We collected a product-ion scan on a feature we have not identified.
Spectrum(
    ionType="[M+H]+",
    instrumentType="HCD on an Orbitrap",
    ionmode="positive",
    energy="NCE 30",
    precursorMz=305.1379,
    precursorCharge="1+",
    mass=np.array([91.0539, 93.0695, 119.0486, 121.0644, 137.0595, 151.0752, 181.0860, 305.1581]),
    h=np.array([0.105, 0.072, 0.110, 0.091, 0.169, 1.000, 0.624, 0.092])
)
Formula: C17H20O5
Class: Phenylpropanoids and polyketides / Stilbenes
Name: Dendrophenol
Smiles: COc1cc(CCc2cc(OC)c(O)c(OC)c2)ccc1O
Main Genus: Dendrobium
